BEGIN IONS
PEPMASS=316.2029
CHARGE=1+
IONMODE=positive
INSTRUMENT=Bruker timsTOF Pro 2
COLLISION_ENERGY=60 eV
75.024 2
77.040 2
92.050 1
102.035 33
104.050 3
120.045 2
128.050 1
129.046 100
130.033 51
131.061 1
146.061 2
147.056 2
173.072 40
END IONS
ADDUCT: [M+H]+
FORMULA: C18H25N3O2
FRAGMENTS: 173.072 C10H9N2O+, 129.046 C8H5N2+
GROUPS: alcohol, tertiary amine, benzene ring, pyrrolidine, pyrimidine
SMILES: CCCC1(CO)CCN(CCn2cnc3ccccc3c2=O)C1
